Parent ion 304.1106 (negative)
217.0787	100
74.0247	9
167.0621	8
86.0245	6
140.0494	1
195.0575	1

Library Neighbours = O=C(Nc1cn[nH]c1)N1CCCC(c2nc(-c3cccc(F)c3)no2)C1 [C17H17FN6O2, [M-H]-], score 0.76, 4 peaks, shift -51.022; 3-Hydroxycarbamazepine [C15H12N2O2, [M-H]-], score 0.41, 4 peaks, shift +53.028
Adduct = [M-H]-
Candidate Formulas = C15H16FN3O3 (+1.0 ppm), C11H15N9S (+2.5 ppm), C12H17F2N3O4 (-2.7 ppm), C12H23ClF3NS (-4.3 ppm); 41 CHNOPSFCl formulas within 10 ppm
Formula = C15H16FN3O3
Precursor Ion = C15H15FN3O3-
Smiles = O=C(CO)NCCc1nc(C2(c3ccccc3F)CC2)no1
Instrument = Bruker timsTOF Pro 2
Collision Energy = 20/40/60 eV combined
Ccs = 187.0
